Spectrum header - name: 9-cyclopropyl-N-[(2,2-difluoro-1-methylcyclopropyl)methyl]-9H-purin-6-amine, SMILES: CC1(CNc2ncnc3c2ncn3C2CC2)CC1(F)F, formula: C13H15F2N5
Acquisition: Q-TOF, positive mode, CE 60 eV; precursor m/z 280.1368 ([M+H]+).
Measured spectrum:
77.020 66
78.034 17
80.050 24
85.044 14
105.045 51
119.036 56
120.043 16
132.056 23
136.062 56
147.067 20
148.062 25
159.067 14
171.067 17
174.078 100
176.093 16
198.078 21
